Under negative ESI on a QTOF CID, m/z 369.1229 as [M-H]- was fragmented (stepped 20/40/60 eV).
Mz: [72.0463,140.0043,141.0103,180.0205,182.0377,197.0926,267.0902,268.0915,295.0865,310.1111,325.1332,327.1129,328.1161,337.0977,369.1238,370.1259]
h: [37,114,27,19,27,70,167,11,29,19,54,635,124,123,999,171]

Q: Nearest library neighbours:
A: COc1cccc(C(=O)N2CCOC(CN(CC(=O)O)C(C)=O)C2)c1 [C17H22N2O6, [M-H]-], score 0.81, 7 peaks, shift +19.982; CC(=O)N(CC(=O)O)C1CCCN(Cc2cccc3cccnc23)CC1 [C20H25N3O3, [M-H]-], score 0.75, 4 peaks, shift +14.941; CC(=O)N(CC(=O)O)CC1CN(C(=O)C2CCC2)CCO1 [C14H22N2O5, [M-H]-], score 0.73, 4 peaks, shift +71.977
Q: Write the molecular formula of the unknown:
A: C17H23ClN2O5
Q: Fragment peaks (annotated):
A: 337.0977 C16H18ClN2O4-; 327.1129 C15H20ClN2O4-; 267.0902 C13H16ClN2O2-; 197.0926 C9H13N2O3-; 140.0043 C7H5ClO-
Q: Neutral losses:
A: CH4O (methanol) to 337.0977; C2H2O (ketene) to 327.1129
Q: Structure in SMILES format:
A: COc1ccc(Cl)cc1CN1CCOC(CN(CC(=O)O)C(C)=O)C1
